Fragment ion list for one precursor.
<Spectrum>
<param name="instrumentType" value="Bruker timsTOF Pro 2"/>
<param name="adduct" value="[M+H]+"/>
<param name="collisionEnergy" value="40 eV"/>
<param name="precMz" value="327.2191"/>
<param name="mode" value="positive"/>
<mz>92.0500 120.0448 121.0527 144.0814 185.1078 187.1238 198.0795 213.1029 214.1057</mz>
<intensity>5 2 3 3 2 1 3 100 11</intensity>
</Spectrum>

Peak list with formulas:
213.1029 C13H13N2O+, 92.0500 C6H6N+
m/z 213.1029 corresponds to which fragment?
C13H13N2O+
Loss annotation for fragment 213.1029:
C6H14N2
Top-ranked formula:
C19H26N4O
Double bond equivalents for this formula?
9
Predicted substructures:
amide; primary amine; pyridine
Give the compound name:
N-(2-amino-1-cyclopropylethyl)-N,2,5-trimethyl-1-[(pyridin-4-yl)methyl]-1H-pyrrole-3-carboxamide
Structure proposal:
Cc1cc(C(=O)N(C)C(CN)C2CC2)c(C)n1Cc1ccncc1
